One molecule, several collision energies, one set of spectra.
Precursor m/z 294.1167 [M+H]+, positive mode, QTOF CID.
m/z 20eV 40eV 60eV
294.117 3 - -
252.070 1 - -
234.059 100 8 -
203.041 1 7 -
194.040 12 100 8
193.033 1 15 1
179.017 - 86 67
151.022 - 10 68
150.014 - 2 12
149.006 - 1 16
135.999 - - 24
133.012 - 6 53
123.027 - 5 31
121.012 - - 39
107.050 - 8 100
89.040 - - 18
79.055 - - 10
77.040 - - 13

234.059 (C12H12NO2S+) rules the low-energy spectrum, and 107.050 (C7H7O+) rules the high-energy one.
Provide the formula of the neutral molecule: C15H19NO3S. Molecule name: 4-(3,4-dimethoxyphenyl)-2-[(propan-2-yloxy)methyl]-1,3-thiazole. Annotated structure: CC(C)OCc1nc(-c2ccc(OC)c(OC)c2)cs1.
